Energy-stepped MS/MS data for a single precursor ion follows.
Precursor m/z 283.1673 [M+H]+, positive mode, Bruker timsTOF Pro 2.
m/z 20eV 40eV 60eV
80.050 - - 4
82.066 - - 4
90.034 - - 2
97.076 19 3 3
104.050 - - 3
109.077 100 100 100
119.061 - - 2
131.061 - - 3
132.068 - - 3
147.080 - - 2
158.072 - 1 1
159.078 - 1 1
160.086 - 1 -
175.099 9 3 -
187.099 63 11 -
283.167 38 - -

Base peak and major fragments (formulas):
187.099 C10H11N4+, 109.077 C6H9N2+, 97.076 C5H9N2+
Top-ranked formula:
C15H18N6
Structure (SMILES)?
Cc1c(CNc2cccc(-c3ncn(C)n3)c2)cnn1C
